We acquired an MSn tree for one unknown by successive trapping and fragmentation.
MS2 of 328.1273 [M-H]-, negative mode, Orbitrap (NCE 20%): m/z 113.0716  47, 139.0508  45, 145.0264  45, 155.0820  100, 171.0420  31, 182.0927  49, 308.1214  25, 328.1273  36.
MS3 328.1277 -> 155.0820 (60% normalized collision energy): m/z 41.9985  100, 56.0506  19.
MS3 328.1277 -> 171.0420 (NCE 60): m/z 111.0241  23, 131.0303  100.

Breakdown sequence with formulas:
C15H17F3N3O2- -(C8H6F3N)-> C7H11N2O2-
C15H17F3N3O2- -(C6H11N3O2)-> C9H6F3-
- Which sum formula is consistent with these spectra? C15H18F3N3O2
- Proposed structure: NC(CC(=O)NCC(=O)NC1CC1)Cc1cc(F)c(F)cc1F
